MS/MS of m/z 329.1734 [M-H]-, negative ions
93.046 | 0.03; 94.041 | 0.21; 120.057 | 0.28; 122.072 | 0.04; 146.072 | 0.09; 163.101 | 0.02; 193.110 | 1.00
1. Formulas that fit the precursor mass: C16H22N6O2 (+0.8 ppm), C15H26N2O6 (+4.8 ppm), C10H24F2N6O4 (-6.2 ppm), C16H24F6 (+7.4 ppm); 34 CHNOPSFCl formulas within 10 ppm
2. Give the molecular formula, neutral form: C16H22N6O2
3. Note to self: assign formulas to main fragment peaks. 193.110 C9H13N4O-; 146.072 C8H8N3-; 122.072 C6H8N3-; 120.057 C6H6N3-; 94.041 C4H4N3-
4. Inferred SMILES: Cc1nn(C)cc1CC(=O)NC1CCOCC1Nc1ccncn1
5. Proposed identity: 2-(1,3-dimethyl-1H-pyrazol-4-yl)-N-[(3S,4S)-3-[(pyrimidin-4-yl)amino]oxan-4-yl]acetamide
6. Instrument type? Bruker timsTOF Pro 2
7. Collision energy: 40 eV
8. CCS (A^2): 180.1
